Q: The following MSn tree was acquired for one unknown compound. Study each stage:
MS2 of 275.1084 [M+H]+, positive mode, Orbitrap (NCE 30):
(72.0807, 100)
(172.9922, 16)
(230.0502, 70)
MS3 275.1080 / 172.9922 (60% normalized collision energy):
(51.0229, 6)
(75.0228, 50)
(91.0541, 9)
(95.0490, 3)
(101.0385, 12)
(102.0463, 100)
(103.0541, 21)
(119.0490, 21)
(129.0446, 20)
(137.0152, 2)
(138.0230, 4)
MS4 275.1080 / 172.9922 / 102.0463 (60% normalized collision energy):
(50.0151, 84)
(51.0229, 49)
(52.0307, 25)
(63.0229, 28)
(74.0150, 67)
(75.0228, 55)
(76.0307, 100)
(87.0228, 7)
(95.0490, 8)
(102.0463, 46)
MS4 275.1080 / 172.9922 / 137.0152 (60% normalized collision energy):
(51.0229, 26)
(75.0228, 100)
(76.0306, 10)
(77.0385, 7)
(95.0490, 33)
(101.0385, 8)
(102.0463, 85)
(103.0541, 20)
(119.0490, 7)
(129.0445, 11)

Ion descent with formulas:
C13H21Cl2N2+, minus C5H14N2 gives C8H7Cl2+, minus Cl2H gives C8H6+
C13H21Cl2N2+, minus C5H14N2 gives C8H7Cl2+, minus ClH gives C8H6Cl+
Formula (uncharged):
C13H20Cl2N2
Write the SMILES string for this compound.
CN(C)CCN(C)CCc1ccc(Cl)c(Cl)c1
